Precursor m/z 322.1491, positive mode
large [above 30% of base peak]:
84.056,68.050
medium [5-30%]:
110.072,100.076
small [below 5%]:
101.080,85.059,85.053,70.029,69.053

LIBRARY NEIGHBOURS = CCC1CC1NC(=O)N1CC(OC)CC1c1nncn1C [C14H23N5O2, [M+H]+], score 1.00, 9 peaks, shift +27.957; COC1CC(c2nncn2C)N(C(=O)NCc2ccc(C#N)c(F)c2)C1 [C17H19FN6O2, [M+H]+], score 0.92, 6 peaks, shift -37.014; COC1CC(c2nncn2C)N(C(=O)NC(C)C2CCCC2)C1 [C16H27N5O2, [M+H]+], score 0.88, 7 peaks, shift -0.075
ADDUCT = [M+H]+
FORMULA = C12H18F3N5O2
PRECURSOR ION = C12H19F3N5O2+
FRAGMENTS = 100.076 C5H10NO+; 84.056 C3H6N3+; 68.050 C4H6N+
SMILES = COC1CC(c2nncn2C)N(C(=O)NC(C)C(F)(F)F)C1
INSTRUMENT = Bruker timsTOF Pro 2
COLLISION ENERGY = 60 eV
CCS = 170.0
